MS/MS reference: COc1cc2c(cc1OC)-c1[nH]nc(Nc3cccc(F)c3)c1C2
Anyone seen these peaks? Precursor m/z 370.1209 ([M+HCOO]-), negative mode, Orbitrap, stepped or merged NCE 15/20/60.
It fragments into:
s > 30 % | 324.114 294.067
m 5–30 % | 265.053 266.072 309.091 44.998
w ≤ 5 % | 210.071 237.058
